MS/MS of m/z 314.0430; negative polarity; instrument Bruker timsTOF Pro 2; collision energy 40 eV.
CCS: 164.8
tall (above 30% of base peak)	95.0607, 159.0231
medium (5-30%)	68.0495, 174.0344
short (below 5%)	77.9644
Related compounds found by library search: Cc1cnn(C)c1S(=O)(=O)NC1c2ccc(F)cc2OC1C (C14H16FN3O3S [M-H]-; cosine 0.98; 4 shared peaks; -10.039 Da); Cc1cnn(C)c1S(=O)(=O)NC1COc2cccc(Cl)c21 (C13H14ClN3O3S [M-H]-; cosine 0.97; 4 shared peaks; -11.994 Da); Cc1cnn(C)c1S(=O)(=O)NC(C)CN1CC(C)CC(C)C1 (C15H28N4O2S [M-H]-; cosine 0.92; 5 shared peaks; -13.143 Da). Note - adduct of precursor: [M-H]-. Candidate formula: C9H12F3N3O4S. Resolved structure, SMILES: Cc1cnn(C)c1S(=O)(=O)NC(CC(F)(F)F)C(=O)O.
